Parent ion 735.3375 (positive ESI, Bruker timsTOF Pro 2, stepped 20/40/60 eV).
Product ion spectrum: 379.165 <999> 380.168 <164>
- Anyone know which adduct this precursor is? [2M+Na]+
- Which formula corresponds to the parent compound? C20H24N2O4
- Index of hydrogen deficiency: 10
